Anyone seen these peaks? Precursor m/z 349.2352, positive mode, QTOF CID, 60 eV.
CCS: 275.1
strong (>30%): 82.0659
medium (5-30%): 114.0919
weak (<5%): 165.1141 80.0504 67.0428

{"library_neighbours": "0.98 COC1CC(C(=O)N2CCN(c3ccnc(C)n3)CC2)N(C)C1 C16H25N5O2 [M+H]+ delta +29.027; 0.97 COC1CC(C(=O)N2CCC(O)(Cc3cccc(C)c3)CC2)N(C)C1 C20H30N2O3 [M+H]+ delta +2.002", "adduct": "[M+H]+", "formula": "C17H28N6O2", "precursor_ion": "C17H29N6O2+", "fragments": "165.1141 C8H13N4+; 114.0919 C6H12NO+; 82.0659 C5H8N+; 67.0428 C4H5N+", "smiles": "COC1CC(C(=O)N2CCN(c3ccnc(N(C)C)n3)CC2)N(C)C1"}
